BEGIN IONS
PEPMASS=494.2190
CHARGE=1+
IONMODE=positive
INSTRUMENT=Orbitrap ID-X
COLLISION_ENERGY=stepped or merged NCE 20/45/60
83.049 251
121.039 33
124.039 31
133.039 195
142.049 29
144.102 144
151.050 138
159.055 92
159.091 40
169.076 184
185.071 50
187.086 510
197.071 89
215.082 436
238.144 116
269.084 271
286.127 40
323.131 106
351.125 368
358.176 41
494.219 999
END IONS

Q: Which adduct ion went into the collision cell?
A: [M+H]+
Q: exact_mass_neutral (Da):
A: 493.2125
Q: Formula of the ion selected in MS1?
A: C26H29FN5O4+
Q: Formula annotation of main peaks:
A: 351.125 C19H16FN4O2+, 269.084 C14H10FN4O+, 187.086 C11H11N2O+, 169.076 C11H9N2+, 83.049 C5H7O+
Q: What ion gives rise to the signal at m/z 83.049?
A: C5H7O+
Q: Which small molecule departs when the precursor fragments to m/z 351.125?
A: C7H13NO2
Q: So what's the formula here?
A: C26H28FN5O4
Q: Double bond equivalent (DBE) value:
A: 15
Q: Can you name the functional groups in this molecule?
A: amide; aniline nitrogen; benzene ring; pyridine; piperidine; aryl fluoride
Q: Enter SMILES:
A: O=C(C1CCN(c2ncccc2-c2nc(-c3cccc(F)c3)no2)CC1)N1CCC2(CC1)OCCO2
